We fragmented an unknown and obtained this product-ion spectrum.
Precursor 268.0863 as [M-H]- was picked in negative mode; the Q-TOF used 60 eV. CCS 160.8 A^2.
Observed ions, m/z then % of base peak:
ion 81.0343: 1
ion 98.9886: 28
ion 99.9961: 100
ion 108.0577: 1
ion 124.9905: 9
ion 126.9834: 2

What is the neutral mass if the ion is [M-H]-? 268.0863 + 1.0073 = 269.0936 Da.
19 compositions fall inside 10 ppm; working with C12H16ClN3O2 (+1.8 ppm; RDBE 6).
Assigned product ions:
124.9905 C5H2ClN2-, loss of C7H13NO2
99.9961 C4H3ClN-, loss of C8H12N2O2
98.9886 C4H2ClN-, loss of C8H13N2O2
Portions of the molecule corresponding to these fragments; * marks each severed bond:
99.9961 *c1cc(Cl)c[nH]1
98.9886 *c1cc(Cl)c[nH]1
Final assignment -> 4-chloro-N-[2-(methylcarbamoyl)cyclopentyl]-1H-pyrrole-2-carboxamide, C12H16ClN3O2, CNC(=O)C1CCCC1NC(=O)c1cc(Cl)c[nH]1
